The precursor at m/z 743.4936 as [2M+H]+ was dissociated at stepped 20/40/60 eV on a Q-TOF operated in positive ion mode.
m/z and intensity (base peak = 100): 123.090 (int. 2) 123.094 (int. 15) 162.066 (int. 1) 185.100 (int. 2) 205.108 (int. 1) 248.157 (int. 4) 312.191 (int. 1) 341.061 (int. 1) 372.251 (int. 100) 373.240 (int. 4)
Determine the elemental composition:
C19H29N7O
Which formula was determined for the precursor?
C38H59N14O2+
MS2 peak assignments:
372.251 C19H30N7O+, 123.094 C7H11N2+
Any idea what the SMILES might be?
CNC(=O)c1nc(C)c(C)c(N2CCC(NCc3cn(C(C)C)cn3)C2)n1
